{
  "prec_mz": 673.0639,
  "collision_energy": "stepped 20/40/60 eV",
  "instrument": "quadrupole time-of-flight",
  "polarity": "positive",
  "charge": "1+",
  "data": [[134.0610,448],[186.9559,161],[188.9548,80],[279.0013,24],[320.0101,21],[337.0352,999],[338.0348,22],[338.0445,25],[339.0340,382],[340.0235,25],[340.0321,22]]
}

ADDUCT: [2M+H]+
FORMULA: C15H14BrFN2O
